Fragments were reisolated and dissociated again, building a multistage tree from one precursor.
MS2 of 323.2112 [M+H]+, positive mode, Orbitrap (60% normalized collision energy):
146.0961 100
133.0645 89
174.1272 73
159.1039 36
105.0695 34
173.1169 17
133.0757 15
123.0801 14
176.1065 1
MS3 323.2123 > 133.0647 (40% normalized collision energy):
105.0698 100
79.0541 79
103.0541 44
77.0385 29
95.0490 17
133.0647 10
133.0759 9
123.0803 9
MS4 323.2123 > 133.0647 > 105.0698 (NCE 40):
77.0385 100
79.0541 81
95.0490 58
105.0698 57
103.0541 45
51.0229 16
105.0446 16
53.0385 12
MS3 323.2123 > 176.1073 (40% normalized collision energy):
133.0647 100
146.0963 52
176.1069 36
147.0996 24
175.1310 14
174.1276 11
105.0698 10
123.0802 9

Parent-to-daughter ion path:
C21H27N2O+ -(C12H18N2)-> C9H9O+ -(CO)-> C8H9+
C21H27N2O+ -(C10H13N)-> C11H14NO+
formula: C21H26N2O
smiles: Cc1ccc(C(=O)NCCc2ccc3c(c2)CCCN3C)cc1C
